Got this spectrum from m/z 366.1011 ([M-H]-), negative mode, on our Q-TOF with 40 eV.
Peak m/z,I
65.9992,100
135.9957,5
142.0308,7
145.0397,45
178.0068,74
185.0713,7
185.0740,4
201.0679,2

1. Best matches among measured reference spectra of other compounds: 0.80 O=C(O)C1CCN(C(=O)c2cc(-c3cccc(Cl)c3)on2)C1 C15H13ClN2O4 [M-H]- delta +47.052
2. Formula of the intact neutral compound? C20H18ClN3O2
3. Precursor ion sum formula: C20H17ClN3O2-
4. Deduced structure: C=CCNC(=O)c1ccccc1NCc1ncc(-c2ccccc2Cl)o1
